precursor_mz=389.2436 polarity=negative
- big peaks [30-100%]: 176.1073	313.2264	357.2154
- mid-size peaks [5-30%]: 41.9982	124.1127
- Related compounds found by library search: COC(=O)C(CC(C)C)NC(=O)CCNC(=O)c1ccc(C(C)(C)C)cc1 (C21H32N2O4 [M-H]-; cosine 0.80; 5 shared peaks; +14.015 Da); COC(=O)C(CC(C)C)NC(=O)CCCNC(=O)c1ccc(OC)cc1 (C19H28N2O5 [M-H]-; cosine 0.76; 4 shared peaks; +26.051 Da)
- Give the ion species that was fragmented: [M-H]-
- Exact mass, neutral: 390.2519
- Which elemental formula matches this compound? C22H34N2O4
- Major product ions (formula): 357.2154 C21H29N2O3-; 313.2264 C20H29N2O-; 176.1073 C11H14NO-
- Can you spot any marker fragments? 41.9982 = cyanate
- Annotated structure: COC(=O)C(CC(C)C)NC(=O)CCCNC(=O)c1ccc(C(C)(C)C)cc1
- Which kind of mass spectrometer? Orbitrap ID-X, MSn scans merged into one pseudo-MS2
- CE: merged NCE 15/20/40/60
